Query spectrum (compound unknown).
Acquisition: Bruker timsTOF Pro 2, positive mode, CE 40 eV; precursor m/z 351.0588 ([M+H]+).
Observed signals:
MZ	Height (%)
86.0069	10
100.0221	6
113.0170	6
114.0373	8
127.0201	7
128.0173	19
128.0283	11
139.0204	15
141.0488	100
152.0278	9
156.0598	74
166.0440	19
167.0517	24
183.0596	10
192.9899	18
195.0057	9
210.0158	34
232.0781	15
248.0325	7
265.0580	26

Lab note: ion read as [M+H]+, so M = 351.0588 - 1.0073 = 350.0515 Da.
Filtering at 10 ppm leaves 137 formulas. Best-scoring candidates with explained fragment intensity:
C14H12ClFN6S -0.4 ppm, 100%
C8H11ClF4N6O3 -0.6 ppm, 98%
C9H9F3N8O2S -1.7 ppm, 100%
C14H14N4O3S2 +2.3 ppm, 100%
Tie-break: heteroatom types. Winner C14H14N4O3S2 (+2.3 ppm, RDBE 10); runner-up C14H12ClFN6S needs more element kinds.
Observed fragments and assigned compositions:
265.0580 C11H13N4S2+, loss of C3H2O3
183.0596 C8H11N2OS+, loss of C6H4N2O2S
141.0488 C6H9N2S+, loss of C8H6N2O3S
113.0170 C4H5N2S+, loss of C10H10N2O3S
86.0069 C3H4NS+, loss of C11H11N3O3S
Fragmentation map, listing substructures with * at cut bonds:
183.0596 *Cc1csc(N(CC)C(C)=O)n1
141.0488 *Cc1csc(N(*)CC)n1
86.0069 *c1csc(*)n1
Matched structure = N-ethyl-N-(4-{[2-oxo-5-(thiophen-2-yl)-2,3-dihydro-1,3,4-oxadiazol-3-yl]methyl}-1,3-thiazol-2-yl)acetamide, C14H14N4O3S2, CCN(C(C)=O)c1nc(Cn2nc(-c3cccs3)oc2=O)cs1
